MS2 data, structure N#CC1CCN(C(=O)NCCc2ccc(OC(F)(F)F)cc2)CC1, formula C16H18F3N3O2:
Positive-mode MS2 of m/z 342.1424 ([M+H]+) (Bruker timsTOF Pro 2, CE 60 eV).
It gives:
strong (>30%): 77.039 94.065 103.054
medium (5-30%): 65.039 67.055 68.050 78.034 82.065 84.081 93.057 111.092 137.071 189.052
weak (<5%): 80.050 92.050 123.061
Collision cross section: 173.2
